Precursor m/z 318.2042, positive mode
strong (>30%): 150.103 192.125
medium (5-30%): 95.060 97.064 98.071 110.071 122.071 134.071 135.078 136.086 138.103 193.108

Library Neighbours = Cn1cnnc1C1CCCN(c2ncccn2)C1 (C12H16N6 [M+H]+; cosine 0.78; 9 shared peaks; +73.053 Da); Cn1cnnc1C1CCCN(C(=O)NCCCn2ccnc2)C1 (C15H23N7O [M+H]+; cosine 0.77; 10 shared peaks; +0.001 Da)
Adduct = [M+H]+
Candidate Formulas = C15H23N7O (+1.6 ppm), C20H25F2N (+4.5 ppm), C9H25F2N7O3 (-5.6 ppm), C17H32ClNS (+8.0 ppm); 15 CHNOPSFCl formulas within 10 ppm
Formula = C15H23N7O
Fragments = 192.125 C9H14N5+, 150.103 C8H12N3+, 134.071 C7H8N3+
Smiles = CC(Cn1ccnc1)NC(=O)N1CCCC(c2nncn2C)C1
Instrument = Bruker timsTOF Pro 2
Collision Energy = 60 eV
Ccs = 168.1
